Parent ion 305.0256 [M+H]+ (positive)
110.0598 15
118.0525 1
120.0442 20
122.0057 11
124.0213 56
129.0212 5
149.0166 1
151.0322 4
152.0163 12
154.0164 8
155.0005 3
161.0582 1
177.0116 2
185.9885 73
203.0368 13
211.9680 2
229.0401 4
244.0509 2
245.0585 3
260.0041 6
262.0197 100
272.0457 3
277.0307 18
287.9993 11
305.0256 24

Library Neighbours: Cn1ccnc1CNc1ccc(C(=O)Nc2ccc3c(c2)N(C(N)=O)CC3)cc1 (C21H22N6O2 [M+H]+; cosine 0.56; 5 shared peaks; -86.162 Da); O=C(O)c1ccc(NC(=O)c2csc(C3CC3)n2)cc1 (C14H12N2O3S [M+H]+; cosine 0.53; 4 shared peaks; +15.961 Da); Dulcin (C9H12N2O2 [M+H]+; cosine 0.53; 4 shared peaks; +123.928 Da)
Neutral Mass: 304.0186
Formula: C13H9ClN4OS
Fragments: 277.0307 C12H10ClN4S+, 185.9885 C6H5ClN3S+, 124.0213 C6H6NS+
Neutral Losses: CO (carbon monoxide) to 277.0307
Smiles: O=c1nc(SCc2ccccn2)nc2ccc(Cl)cn12
Name: 7-chloro-2-[(2-pyridinylmethyl)sulfanyl]-4H-pyrido[1,2-a][1,3,5]triazin-4-one
Instrument: Orbitrap ID-X
Collision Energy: NCE 30
